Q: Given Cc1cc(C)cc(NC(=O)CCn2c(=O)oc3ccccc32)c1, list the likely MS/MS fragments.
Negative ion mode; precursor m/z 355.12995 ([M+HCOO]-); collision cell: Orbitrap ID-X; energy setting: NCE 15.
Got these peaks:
44.99766 8
134.02434 21 C7H4NO2-
309.12457 100 C18H17N2O3-
